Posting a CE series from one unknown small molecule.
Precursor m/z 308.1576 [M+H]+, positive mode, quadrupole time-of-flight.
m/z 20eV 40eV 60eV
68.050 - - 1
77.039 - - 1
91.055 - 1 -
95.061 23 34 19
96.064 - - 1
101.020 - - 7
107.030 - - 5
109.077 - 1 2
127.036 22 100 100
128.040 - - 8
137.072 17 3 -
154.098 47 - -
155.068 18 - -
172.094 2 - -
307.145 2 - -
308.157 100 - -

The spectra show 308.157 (C16H20F2N3O+) as the strongest signal at low energy, with 127.036 (C7H5F2+) taking its place at high energy.
Proposed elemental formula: C16H19F2N3O
Structure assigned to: N-[1-(2,5-difluorophenyl)propyl]-3-(1-methyl-1H-pyrazol-4-yl)propanamide
Molecular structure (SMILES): CCC(NC(=O)CCc1cnn(C)c1)c1cc(F)ccc1F
